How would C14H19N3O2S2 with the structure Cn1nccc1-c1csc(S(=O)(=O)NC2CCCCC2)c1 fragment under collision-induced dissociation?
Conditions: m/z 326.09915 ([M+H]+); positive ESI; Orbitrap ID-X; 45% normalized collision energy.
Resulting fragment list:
x 55.05410; rel 11; ion C4H7+
x 83.08532; rel 14; ion C6H11+
x 147.07889; rel 4
x 163.03227; rel 12; ion C8H7N2S+
x 164.04009; rel 100; ion C8H8N2S+
x 165.04796; rel 99; ion C8H9N2S+
x 179.02733; rel 8
x 180.05888; rel 10
x 181.04290; rel 3
x 226.99440; rel 6; ion C8H7N2O2S2+
x 244.02091; rel 16; ion C8H10N3O2S2+
x 262.13717; rel 2
x 326.09895; rel 12; ion C14H20N3O2S2+
